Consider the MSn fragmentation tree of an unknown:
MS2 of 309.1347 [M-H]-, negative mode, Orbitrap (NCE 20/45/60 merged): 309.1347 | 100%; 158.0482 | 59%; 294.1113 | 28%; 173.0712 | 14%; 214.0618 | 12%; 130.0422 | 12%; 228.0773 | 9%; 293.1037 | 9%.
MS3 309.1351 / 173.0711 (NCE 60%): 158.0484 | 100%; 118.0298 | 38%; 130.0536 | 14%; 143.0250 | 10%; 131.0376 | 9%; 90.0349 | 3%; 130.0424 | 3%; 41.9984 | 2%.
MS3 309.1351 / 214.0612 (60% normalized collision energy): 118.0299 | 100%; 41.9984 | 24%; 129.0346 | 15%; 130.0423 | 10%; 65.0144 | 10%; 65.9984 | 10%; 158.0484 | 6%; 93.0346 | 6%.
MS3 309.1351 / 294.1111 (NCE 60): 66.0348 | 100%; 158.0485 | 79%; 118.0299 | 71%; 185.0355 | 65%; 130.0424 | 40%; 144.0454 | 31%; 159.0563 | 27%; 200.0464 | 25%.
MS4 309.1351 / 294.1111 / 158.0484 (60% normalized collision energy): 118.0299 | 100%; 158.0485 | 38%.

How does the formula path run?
C17H17N4O2-, minus C7H8N2O gives C10H9N2O-
C17H17N4O2-, minus C6H9N gives C11H8N3O2-
C17H17N4O2-, minus CH3 gives C16H14N4O2-, minus C7H8N2O gives C9H6N2O-
Q: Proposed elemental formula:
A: C17H18N4O2
Q: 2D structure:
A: COc1ccc(-c2[nH]ncc2C(=O)NCCn2cccc2)cc1
